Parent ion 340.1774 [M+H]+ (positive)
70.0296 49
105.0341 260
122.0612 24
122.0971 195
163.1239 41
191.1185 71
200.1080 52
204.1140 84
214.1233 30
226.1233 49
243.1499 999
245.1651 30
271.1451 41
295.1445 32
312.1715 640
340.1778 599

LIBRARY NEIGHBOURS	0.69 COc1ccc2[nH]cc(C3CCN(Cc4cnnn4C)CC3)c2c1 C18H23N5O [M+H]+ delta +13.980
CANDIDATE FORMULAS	C18H21N5O2 (+1.8 ppm), C17H26ClN3O2 (-3.6 ppm), C14H29NO6S (-4.2 ppm), C15H25N5O2S (-8.2 ppm); 33 CHNOPSFCl formulas within 10 ppm
FORMULA	C18H21N5O2
FRAGMENTS	243.1499 C15H19N2O+, 204.1140 C11H14N3O+, 200.1080 C13H14NO+, 122.0971 C8H12N+, 105.0341 C7H5O+
DIAGNOSTIC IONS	105.0341 = benzoyl
SMILES	O=C(c1ccccc1)N1CCC2(CCN(C(=O)c3c[nH]nn3)CC2)C1
INSTRUMENT	Bruker timsTOF Pro 2
COLLISION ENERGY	20 eV
CCS	179.7
